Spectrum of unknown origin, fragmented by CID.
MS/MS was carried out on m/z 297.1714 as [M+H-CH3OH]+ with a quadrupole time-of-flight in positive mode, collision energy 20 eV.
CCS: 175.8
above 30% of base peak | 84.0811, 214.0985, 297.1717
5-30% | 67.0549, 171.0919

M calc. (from [M+H-CH3OH]+): 297.1714 + 31.0189 = 328.1903 Da
Only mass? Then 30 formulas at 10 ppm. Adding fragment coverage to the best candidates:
C18H24N4O2 +1.3 ppm, 100%
C10H28N6O4S +3.2 ppm, 100%
C11H21FN10O +6.0 ppm, 100%
Result: C18H24N4O2 (+1.3 ppm, RDBE 9). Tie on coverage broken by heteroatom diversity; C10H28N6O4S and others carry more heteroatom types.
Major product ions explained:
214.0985 C12H12N3O+, loss of C5H9N
171.0919 C11H11N2+, loss of C6H10N2O
84.0811 C5H10N+, loss of C12H11N3O
67.0549 C5H7+, loss of C12H14N4O
Fragment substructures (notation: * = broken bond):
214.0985 *C(=O)NCc1cccc(-c2cnn(C)c2)c1
171.0919 *Cc1cccc(-c2cnn(C)c2)c1
84.0811 *NCC1(*)CCC1
67.0549 *CC1(*)CCC1
Here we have 3-[(1-methoxycyclobutyl)methyl]-1-{[3-(1-methyl-1H-pyrazol-4-yl)phenyl]methyl}urea, C18H24N4O2, whose SMILES is COC1(CNC(=O)NCc2cccc(-c3cnn(C)c3)c2)CCC1.
